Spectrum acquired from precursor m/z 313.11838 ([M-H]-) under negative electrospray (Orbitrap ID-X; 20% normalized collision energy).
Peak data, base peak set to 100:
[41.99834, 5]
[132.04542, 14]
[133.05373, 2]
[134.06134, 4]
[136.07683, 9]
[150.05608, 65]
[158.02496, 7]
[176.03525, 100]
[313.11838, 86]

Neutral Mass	314.1267
Formula	C17H18N2O4
Groups	amide, alcohol, benzene ring
Smiles	O=C(NO)c1ccc(CC(=O)N(CCO)c2ccccc2)cc1
Name	HPOB
